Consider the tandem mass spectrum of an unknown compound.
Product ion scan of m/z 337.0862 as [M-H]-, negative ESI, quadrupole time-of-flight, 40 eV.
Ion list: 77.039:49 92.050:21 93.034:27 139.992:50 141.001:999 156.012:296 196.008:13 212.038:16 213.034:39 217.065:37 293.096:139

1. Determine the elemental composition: C15H18N2O5S
2. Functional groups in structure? carboxylic acid, amide, sulfonamide, benzene ring, piperidine
3. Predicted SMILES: O=C(O)c1ccc(S(=O)(=O)NCC(=O)N2CCC3CC3C2)cc1
